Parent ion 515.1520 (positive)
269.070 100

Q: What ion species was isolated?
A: [2M+Na]+
Q: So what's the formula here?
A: C13H11FN2O2
Q: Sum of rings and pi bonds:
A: 9
Q: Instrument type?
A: Bruker timsTOF Pro 2
Q: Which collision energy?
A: 20 eV
Q: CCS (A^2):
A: 209.4
